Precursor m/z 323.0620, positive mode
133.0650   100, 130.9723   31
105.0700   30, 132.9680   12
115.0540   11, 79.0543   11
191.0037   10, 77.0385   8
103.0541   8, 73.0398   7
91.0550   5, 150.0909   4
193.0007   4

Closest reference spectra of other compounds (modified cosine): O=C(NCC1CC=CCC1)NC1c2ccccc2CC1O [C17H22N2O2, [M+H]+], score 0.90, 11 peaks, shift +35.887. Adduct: [M+H]+. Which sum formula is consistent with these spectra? C15H15ClN2O2S. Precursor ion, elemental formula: C15H16ClN2O2S+. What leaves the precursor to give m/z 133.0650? C6H7ClN2OS. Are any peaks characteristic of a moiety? 91.0550 = benzyl/tropylium, 77.0385 = phenyl. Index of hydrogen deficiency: 9. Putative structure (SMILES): O=C(NCc1ccc(Cl)s1)NC1c2ccccc2CC1O. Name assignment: 1-[(5-chlorothiophen-2-yl)methyl]-3-[(1R,2S)-2-hydroxy-2,3-dihydro-1H-inden-1-yl]urea. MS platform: Bruker timsTOF Pro 2. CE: 20/40/60 eV combined. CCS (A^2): 167.2.
